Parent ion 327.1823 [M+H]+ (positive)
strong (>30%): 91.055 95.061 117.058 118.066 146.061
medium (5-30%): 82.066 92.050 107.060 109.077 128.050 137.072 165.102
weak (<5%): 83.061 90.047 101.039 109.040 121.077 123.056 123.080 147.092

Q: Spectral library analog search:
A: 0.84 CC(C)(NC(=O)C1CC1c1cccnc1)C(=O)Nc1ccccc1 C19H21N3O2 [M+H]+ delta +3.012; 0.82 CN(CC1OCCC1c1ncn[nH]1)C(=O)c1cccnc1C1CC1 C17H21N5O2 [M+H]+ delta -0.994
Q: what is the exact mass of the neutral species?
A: 326.1743
Q: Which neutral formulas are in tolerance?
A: C18H22N4O2 (+2.3 ppm), C16H27N2O3P (-2.8 ppm), C13H28FN2O4P (-6.3 ppm), C11H27FN6S2 (+8.5 ppm), C16H32Cl2O2 (-8.9 ppm); 33 CHNOPSFCl formulas within 10 ppm
Q: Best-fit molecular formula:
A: C18H22N4O2
Q: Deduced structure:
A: Cn1cc(C2OCCCC2NC(=O)C2CC2c2cccnc2)cn1
Q: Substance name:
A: N-[(2R,3S)-2-(1-methyl-1H-pyrazol-4-yl)oxan-3-yl]-2-(pyridin-3-yl)cyclopropane-1-carboxamide
Q: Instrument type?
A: Bruker timsTOF Pro 2
Q: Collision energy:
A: 60 eV
Q: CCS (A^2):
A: 177.6
